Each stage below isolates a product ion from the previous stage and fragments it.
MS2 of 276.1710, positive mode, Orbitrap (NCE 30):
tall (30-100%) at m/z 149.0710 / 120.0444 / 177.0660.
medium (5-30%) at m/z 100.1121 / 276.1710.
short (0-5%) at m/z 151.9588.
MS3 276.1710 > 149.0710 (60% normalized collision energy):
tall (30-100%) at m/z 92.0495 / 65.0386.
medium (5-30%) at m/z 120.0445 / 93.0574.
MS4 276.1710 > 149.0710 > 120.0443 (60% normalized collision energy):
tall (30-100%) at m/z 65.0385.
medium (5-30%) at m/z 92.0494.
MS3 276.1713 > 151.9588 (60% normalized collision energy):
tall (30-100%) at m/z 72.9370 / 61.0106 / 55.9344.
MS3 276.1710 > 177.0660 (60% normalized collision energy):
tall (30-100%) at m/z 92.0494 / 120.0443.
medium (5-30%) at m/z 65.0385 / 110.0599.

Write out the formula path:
C15H22N3O2+ -(C7H13NO)-> C8H9N2O+ -(CH3N)-> C7H6NO+
C15H22N3O2+ -(C6H13N)-> C9H9N2O2+
Adduct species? [M+H]+. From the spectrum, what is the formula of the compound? C15H21N3O2. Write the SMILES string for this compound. Cc1ncccc1C(=O)NCC(=O)NC1CCCCC1.
